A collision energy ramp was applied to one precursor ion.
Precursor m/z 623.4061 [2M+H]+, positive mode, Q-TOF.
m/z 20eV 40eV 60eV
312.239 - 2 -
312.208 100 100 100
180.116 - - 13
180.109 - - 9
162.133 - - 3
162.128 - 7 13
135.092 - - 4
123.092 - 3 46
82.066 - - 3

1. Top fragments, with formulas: 312.208 C19H26N3O+; 180.116 C9H14N3O+; 162.128 C11H16N+; 123.092 C7H11N2+
2. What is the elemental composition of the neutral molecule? C19H25N3O
3. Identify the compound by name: 2-(3,5-dimethyl-1H-pyrazol-4-yl)-1-(3-ethyl-3-phenylazetidin-1-yl)propan-1-one
4. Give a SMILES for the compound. CCC1(c2ccccc2)CN(C(=O)C(C)c2c(C)n[nH]c2C)C1
